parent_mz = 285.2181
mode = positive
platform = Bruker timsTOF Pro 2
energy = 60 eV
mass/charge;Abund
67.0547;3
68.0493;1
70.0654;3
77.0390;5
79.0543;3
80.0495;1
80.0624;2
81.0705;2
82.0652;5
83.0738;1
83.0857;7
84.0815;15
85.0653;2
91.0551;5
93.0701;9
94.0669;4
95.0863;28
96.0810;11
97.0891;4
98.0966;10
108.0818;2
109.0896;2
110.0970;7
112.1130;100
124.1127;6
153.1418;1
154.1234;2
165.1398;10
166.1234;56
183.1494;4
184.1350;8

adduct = [M+H]+
formula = C15H28N2O3
smiles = N1(C(=O)CCOC2CCOCC2)CCCC(C)C1CN
name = 1-[2-(aminomethyl)-3-methylpiperidin-1-yl]-3-(oxan-4-yloxy)propan-1-one
